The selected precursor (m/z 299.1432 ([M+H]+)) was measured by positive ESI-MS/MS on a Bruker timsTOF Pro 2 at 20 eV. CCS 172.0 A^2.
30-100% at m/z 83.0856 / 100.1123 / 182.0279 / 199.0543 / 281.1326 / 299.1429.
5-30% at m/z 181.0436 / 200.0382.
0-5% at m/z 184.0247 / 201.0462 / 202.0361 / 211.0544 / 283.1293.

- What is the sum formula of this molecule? C14H22N2O3S
- Structure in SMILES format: CC(C)CC(CO)NC(=O)c1csc(C2CCCO2)n1
